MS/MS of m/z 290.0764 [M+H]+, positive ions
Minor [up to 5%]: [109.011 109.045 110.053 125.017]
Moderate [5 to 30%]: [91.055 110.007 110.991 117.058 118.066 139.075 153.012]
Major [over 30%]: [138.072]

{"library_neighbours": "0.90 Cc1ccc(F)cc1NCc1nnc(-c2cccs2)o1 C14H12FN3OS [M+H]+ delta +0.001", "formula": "C14H12FN3OS", "fragments": "153.012 C6H5N2OS+; 138.072 C8H9FN+; 118.066 C8H8N+", "rdbe": "10", "groups": "aniline nitrogen, benzene ring, thiophene, aryl fluoride", "smiles": "c1ccsc1-c1nnc(CNc2c(C)cccc2F)o1", "name": "2-fluoro-6-methyl-N-{[5-(thiophen-2-yl)-1,3,4-oxadiazol-2-yl]methyl}aniline", "instrument": "Bruker timsTOF Pro 2", "collision_energy": "40 eV", "ccs": "166.8"}
